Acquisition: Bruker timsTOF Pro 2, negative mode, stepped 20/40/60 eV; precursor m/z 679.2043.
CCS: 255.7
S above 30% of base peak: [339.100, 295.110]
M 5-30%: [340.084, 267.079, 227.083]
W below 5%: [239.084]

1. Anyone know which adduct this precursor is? [2M-H]-
2. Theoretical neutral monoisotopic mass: 340.1059
3. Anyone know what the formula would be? C18H16N2O5
4. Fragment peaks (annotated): 339.100 C18H15N2O5-; 295.110 C17H15N2O3-; 267.079 C15H11N2O3-; 227.083 C13H11N2O2-
5. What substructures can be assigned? carboxylic acid, amide, benzene ring, pyridine
6. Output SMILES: O=C(O)C1CC1C(=O)Nc1cccc(-c2ccc3c(c2)OCCO3)n1
